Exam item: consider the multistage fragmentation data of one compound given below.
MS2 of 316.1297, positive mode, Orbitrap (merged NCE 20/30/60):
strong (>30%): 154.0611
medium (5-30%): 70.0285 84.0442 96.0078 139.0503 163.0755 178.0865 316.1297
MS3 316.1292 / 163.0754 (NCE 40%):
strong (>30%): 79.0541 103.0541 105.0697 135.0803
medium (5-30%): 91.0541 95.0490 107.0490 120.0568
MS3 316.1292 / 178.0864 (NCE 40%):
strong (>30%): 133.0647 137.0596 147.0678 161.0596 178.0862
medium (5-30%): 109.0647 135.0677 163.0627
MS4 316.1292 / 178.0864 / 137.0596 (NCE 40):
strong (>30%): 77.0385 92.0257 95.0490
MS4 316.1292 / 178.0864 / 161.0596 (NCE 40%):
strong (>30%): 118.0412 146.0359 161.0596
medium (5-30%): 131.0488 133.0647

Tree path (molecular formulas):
C16H18N3O4+, minus C6H7N3O2 gives C10H11O2+
C16H18N3O4+, minus C6H6N2O2 gives C10H12NO2+, minus C2H3N gives C8H9O2+
C16H18N3O4+, minus C6H6N2O2 gives C10H12NO2+, minus H3N gives C10H9O2+
Q: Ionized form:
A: [M+H]+
Q: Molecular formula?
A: C16H17N3O4
Q: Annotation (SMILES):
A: COc1ccc2c(c1)C(NC(=O)c1cnc(OC)nc1)CCO2
